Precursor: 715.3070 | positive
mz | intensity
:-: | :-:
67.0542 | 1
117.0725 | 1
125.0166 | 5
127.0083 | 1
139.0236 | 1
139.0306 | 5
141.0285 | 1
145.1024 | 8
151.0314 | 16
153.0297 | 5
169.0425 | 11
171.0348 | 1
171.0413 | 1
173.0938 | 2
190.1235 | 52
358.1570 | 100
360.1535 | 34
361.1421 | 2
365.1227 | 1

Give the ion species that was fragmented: [2M+H]+. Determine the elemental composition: C21H24ClNO2. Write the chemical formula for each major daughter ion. 358.1570 C21H25ClNO2+, 190.1235 C12H16NO+, 169.0425 C9H10ClO+, 151.0314 C9H8Cl+, 145.1024 C11H13+, 139.0306 C8H8Cl+, 125.0166 C7H6Cl+. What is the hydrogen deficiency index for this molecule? 10. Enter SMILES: O=C(NC(CCO)c1ccc(Cl)cc1)C1C2C3CC4C5C3CC2C5C41. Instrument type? Bruker timsTOF Pro 2. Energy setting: 20/40/60 eV combined. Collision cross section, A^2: 262.6.
